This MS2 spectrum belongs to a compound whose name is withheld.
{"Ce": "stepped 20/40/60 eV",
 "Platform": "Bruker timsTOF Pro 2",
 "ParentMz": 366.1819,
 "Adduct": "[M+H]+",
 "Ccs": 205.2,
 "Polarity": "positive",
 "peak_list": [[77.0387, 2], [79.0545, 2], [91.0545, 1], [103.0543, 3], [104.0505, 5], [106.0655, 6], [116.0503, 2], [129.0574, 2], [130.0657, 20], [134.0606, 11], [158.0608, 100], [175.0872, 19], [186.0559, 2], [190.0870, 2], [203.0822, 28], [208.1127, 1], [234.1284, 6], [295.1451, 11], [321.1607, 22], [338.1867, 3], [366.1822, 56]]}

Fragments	321.1607 C20H21N2O2+; 203.0822 C11H11N2O2+; 158.0608 C10H8NO+
Formula	C21H23N3O3
Smiles	NC1CCc2cc(C(=O)N3CCOC(c4ccccc4)C3)ccc2NC1=O
